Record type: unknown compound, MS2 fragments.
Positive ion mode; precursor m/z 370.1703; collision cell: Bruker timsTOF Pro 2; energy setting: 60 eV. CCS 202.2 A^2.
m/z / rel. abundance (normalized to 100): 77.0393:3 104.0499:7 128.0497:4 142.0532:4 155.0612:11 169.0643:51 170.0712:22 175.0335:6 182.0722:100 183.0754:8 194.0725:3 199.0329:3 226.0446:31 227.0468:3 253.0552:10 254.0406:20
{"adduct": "[M+H]+", "neutral_mass": "369.1623", "precursor_ion": "C19H24N5OS+", "fragments": "254.0406 C13H8N3OS+, 253.0552 C13H9N4S+, 226.0446 C12H8N3S+, 175.0335 C9H7N2S+, 142.0532 C9H6N2+, 128.0497 C9H6N+, 77.0393 C6H5+", "diagnostic_ions": "77.0393 = phenyl", "formula": "C19H23N5OS", "rdbe": "11", "groups": "amide; primary amine; benzene ring; pyrazole; thiazole", "smiles": "CC(C)CC(CN)NC(=O)c1csc(-c2cnn(-c3ccccc3)c2)n1"}
